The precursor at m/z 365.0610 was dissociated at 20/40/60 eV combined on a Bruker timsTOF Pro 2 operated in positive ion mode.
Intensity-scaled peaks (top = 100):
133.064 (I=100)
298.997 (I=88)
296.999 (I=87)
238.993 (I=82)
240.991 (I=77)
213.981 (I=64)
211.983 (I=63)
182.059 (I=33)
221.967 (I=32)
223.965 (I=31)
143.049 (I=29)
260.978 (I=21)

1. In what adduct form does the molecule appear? [M+H]+
2. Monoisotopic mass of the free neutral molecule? 364.0535
3. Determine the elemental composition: C15H17BrN4O2
4. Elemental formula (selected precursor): C15H18BrN4O2+
5. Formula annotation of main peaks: 296.999 C10H10BrN4O2+; 238.993 C8H8BrN4+; 221.967 C8H5BrN3+
6. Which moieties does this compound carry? amide; benzene ring; aryl bromide
7. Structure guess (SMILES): O=C(COC1CCCC1)Nc1cc(Br)ccc1-n1cncn1
8. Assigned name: N-[5-bromo-2-(1H-1,2,4-triazol-1-yl)phenyl]-2-(cyclopentyloxy)acetamide
